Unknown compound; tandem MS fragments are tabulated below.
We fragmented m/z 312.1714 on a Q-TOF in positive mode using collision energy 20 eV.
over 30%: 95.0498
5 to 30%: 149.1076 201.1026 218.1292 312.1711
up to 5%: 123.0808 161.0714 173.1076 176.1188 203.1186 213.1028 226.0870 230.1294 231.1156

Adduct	[M+H]+
Neutral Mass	311.1634
Fragments	230.1294 C13H16N3O+, 218.1292 C12H16N3O+, 201.1026 C12H13N2O+, 149.1076 C9H13N2+, 95.0498 C6H7O+
Formula	C18H21N3O2
Smiles	Cc1ccc(CNC2CC(=O)N(C3CC3)C2c2cccnc2)o1
Name	(4R,5S)-1-cyclopropyl-4-{[(5-methylfuran-2-yl)methyl]amino}-5-(pyridin-3-yl)pyrrolidin-2-one
